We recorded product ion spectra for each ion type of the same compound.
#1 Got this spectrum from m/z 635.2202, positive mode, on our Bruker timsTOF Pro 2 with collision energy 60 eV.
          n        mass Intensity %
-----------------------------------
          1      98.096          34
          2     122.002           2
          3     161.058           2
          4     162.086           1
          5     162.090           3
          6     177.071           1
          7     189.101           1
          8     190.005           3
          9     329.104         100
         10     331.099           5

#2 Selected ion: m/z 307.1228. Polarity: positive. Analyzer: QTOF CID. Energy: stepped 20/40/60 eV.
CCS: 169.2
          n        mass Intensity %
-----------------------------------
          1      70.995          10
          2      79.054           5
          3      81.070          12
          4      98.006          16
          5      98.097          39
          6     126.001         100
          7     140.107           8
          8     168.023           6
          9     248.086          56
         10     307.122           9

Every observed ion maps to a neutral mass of 306.1155 from 635.2202 as [2M+Na]+; 306.1155 from 307.1228 as [M+H]+.
Q: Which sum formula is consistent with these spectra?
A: C14H18N4O2S
Q: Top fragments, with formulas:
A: from the [2M+Na]+ precursor, 329.104 C14H18N4NaO2S+, 162.090 C8H13NNaO+, 98.096 C6H12N+
Q: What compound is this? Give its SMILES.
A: C1CCCCC1(NC(C)=O)c1noc(-c2scnc2C)n1
